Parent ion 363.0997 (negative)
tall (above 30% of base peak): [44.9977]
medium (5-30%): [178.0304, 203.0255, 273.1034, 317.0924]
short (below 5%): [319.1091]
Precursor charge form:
[M+HCOO]-
Monoisotopic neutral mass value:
318.1016
Molecular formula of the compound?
C16H15FN2O4
What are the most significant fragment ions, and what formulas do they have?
319.1091 C16H16FN2O4-; 273.1034 C15H14FN2O2-; 44.9977 CHO2-
Which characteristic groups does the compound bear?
carboxylic acid; primary amine; benzene ring; pyridine; aryl fluoride
Compound:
Pazufloxacin
Structure, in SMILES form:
CC1COc2c(C3(N)CC3)c(F)cc3c(=O)c(C(=O)O)cn1c23
Which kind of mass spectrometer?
Orbitrap ID-X
Energy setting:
stepped or merged NCE 15/20/60
